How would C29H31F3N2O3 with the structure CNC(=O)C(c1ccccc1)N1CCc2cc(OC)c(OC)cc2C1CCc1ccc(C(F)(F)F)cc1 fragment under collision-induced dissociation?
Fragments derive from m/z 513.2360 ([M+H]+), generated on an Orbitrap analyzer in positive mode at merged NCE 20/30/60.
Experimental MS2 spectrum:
above 30% of base peak: [106.0649,120.0807,175.0758,177.1026,189.0914,190.0992,513.2376]
5-30%: [147.0805,148.0757,159.0806,161.0836,164.0834,165.0913,174.0680,176.0838,177.0914,178.0991,192.1022,349.1421,365.1609]
